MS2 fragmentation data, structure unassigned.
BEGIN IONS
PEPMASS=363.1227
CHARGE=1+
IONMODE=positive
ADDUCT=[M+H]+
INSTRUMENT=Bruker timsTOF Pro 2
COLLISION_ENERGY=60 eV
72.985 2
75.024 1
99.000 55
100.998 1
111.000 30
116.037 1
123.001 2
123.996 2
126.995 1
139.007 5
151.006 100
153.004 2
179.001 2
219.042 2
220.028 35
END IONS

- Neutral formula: C17H19ClN4O3
- Known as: 3-{1-[1-(4-chlorophenyl)-5-methyl-1H-1,2,4-triazol-3-yl]-N-cyclopropylformamido}-2-methylpropanoic acid
- Candidate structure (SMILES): Cc1nc(C(=O)N(CC(C)C(=O)O)C2CC2)nn1-c1ccc(Cl)cc1
